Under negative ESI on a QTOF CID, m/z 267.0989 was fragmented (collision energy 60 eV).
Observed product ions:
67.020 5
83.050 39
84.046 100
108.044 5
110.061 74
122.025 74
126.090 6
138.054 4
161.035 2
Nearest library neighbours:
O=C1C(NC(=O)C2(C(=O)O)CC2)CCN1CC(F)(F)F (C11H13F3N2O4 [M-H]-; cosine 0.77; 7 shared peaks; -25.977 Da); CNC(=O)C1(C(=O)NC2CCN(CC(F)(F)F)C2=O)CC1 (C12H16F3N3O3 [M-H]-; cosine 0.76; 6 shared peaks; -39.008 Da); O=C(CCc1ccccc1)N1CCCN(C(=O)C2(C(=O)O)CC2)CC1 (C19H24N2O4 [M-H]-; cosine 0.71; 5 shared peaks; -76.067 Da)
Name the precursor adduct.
[M-H]-
Empirical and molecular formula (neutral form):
C12H16N2O5
Assign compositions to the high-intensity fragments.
122.025 C6H4NO2-; 110.061 C6H8NO-; 84.046 C4H6NO-; 83.050 C5H7O-; 67.020 C4H3O-
Proposed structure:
CC(C)N1C(=O)CC(NC(=O)C2(C(=O)O)CC2)C1=O
